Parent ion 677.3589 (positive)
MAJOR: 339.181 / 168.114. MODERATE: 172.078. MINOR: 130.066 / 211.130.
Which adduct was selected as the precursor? [2M+H]+
Predicted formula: C19H22N4O2
Identify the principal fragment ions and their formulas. 339.181 C19H23N4O2+, 168.114 C8H14N3O+
Characteristic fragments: 130.066 = indolylmethyl (quinolinium)
Structure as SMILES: c1cccc2[nH]cc(CCC(=O)N3CCCC3c3noc(CC)n3)c12
Instrument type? Bruker timsTOF Pro 2
CE: 40 eV
CCS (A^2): 266.0
